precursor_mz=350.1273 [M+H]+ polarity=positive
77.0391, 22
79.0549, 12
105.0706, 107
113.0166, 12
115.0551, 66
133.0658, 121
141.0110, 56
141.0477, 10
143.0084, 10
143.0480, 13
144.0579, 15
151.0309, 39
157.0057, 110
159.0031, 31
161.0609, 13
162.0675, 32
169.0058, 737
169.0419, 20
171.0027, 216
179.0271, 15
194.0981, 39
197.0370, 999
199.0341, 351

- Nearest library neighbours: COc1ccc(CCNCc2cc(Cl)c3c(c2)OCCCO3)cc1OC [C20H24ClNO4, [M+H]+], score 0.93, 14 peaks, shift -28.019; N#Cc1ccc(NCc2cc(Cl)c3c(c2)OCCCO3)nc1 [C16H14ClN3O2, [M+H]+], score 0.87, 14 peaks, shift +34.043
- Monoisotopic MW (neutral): 349.1193
- Formulas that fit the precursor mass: C10H20ClN9OS (+0.1 ppm), C17H20ClN3O3 (+2.0 ppm), C11H22ClF2N3O5 (-4.5 ppm), C18H15N5O3 (+7.3 ppm), C10H19N7O5S (+9.1 ppm); 81 CHNOPSFCl formulas within 10 ppm
- Which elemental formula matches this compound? C17H20ClN3O3
- Label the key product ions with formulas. 197.0370 C10H10ClO2+; 169.0058 C8H6ClO2+; 133.0658 C9H9O+
- Which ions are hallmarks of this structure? 77.0391 = phenyl
- Any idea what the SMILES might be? OC1CC(NCc2cc(Cl)c3c(c2)OCCCO3)C1n1cccn1
- Instrument: Bruker timsTOF Pro 2
- Collision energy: 40 eV
- CCS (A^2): 183.2
